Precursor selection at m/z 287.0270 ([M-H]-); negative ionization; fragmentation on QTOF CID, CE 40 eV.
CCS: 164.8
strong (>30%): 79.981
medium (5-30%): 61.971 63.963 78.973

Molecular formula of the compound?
C11H13ClN2O3S
What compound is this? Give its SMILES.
NS(=O)(=O)C1CCN(C(=O)c2ccc(Cl)cc2)C1
